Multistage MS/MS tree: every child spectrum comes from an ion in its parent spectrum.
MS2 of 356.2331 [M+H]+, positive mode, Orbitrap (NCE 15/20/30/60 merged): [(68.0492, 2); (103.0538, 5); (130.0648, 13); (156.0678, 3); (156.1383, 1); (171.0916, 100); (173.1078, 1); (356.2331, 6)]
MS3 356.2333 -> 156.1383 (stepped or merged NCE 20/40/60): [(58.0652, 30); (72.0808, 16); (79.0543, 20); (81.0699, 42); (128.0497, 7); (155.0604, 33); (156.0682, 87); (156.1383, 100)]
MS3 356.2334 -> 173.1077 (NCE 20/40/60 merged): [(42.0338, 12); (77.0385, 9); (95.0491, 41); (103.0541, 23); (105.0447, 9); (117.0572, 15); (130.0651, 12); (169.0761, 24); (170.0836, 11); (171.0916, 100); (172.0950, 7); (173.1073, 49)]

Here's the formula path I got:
C21H30N3O2+ -(C12H12N2O)-> C9H18NO+
C21H30N3O2+ -(C10H17NO2)-> C11H13N2+
Formula: C21H29N3O2
Smiles: Cc1nn(-c2ccccc2)cc1CNCC1CCC2(CCOCC2)C1O
Name: 2-({[(3-methyl-1-phenyl-1H-pyrazol-4-yl)methyl]amino}methyl)-8-oxaspiro[4.5]decan-1-ol
